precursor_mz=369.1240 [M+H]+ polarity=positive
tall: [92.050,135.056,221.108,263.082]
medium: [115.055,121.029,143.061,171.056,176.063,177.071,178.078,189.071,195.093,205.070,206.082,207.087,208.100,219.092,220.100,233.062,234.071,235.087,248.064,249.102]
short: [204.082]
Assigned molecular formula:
C23H16N2O3
Formula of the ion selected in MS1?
C23H17N2O3+
Compound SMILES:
Cc1ccc(N2C(=O)c3oc4ccccc4c(=O)c3C2c2ccccc2)nc1
Instrument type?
Bruker timsTOF Pro 2
Collision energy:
60 eV
Collision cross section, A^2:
186.7
